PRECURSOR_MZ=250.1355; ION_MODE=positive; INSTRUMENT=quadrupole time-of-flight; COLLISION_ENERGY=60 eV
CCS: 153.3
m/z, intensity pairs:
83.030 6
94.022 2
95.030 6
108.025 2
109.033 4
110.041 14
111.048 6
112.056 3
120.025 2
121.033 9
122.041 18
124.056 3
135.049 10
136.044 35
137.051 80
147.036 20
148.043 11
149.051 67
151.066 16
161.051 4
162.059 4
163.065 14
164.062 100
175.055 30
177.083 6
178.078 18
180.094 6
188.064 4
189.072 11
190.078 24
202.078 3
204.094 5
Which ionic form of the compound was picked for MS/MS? [M+H]+. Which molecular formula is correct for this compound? C13H16FN3O. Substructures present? aniline nitrogen; benzene ring; imidazole; aryl fluoride. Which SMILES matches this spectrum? CN(c1nc2ccc(F)cc2n1C)C1CCOC1. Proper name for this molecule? 6-fluoro-N,1-dimethyl-N-(oxolan-3-yl)-1H-1,3-benzodiazol-2-amine.
